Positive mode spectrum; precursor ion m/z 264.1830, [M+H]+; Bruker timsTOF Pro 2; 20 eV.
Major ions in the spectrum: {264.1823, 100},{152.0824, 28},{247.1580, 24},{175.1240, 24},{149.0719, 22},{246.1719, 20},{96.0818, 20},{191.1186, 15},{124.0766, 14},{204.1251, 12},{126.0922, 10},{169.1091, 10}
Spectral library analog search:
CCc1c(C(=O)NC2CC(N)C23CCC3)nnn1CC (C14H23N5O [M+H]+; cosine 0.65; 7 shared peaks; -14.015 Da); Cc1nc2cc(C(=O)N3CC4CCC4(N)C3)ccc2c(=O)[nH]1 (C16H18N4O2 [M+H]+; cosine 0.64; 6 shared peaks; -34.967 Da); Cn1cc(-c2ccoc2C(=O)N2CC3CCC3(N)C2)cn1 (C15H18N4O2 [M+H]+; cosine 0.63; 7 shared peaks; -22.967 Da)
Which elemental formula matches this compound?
C13H21N5O
Label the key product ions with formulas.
247.1580 C13H19N4O+; 246.1719 C13H20N5+; 152.0824 C7H10N3O+; 124.0766 C7H10NO+; 96.0818 C6H10N+
Give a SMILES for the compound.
CCc1c(C(=O)N2CC3CCC3(N)C2)nnn1CC
